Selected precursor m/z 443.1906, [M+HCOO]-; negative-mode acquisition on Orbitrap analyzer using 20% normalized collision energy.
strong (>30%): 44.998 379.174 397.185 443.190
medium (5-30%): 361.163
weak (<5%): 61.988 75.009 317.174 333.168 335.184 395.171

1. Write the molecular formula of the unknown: C20H30O8
2. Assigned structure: CC1=C2CC3OC(=O)C(O)C4(O)C(C)C(O)C(O)C(C2(C)C(O)C(O)C1)C34C
